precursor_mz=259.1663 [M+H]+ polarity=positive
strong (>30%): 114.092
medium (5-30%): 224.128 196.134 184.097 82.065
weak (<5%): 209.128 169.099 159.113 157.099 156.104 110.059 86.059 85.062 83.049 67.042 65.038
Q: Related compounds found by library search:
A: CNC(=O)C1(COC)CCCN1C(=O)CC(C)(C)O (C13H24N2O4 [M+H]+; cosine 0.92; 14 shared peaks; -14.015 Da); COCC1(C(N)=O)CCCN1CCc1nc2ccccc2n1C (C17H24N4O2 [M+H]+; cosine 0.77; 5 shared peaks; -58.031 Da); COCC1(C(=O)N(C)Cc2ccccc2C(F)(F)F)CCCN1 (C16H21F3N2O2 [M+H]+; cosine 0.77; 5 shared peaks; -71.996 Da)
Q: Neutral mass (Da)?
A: 258.1580
Q: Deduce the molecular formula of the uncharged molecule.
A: C12H22N2O4
Q: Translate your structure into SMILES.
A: COCC1(C(N)=O)CCCN1C(=O)CC(C)(C)O
Q: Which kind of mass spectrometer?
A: Bruker timsTOF Pro 2
Q: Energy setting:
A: 20/40/60 eV combined
Q: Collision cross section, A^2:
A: 155.0
